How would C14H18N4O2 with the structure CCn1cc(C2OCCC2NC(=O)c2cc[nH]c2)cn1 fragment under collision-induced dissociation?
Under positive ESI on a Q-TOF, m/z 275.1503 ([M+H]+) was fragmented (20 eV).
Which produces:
94.029 (18, C5H4NO+), 152.119 (3, C8H14N3+), 164.119 (18, C9H14N3+), 165.103 (2, C9H13N2O+), 179.083 (4, C9H11N2O2+), 182.129 (100, C9H16N3O+)
CCS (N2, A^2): 166.7
